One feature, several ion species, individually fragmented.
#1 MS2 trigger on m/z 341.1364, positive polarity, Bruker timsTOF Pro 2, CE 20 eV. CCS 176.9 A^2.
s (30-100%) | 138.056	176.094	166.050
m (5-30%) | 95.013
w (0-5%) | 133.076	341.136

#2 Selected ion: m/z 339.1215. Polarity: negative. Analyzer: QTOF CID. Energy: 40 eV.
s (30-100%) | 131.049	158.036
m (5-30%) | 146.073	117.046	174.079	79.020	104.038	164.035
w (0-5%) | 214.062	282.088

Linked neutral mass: 340.1291 from 341.1364 as [M+H]+, 340.1288 from 339.1215 as [M-H]-
1. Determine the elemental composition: C16H16N6O3
2. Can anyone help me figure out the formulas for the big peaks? from the [M+H]+ precursor, 176.094 C8H10N5+; 166.050 C8H8NO3+; 138.056 C7H8NO2+; 133.076 C8H9N2+; 95.013 C5H3O2+
3. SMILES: c1ccc(C(=O)NC(C)C(=O)Nc2cccc(-c3nnnn3C)c2)o1
